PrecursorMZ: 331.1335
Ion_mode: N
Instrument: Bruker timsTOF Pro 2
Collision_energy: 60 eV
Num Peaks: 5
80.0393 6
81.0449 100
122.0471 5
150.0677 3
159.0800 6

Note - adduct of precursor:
[M-H]-
Monoisotopic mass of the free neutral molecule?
332.1404
Neutral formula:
C17H21ClN4O
SMILES:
Cc1nc(C(=O)N2CCN(c3ccc(Cl)cc3)CC2(C)C)c[nH]1
Name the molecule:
4-(4-chlorophenyl)-2,2-dimethyl-1-(2-methyl-1H-imidazole-4-carbonyl)piperazine
